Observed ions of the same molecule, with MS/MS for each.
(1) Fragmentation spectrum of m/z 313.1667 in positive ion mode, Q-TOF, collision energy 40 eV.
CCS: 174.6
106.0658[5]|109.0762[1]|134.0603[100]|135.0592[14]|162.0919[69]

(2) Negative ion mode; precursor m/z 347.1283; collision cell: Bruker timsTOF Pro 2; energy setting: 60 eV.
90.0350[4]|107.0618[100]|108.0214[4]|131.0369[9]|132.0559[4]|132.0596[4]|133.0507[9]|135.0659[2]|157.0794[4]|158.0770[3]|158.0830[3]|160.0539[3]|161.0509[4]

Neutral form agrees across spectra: 312.1594 from 313.1667 as [M+H]+; 312.1589 from 347.1283 as [M+Cl]-.
{"formula": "C17H20N4O2", "fragments": "from the [M+H]+ precursor, 162.0919 C10H12NO+; 134.0603 C8H8NO+; 106.0658 C7H8N+", "smiles": "Cc1ccc(NC(=O)NC2CCCOC2c2ccncc2)cn1"}
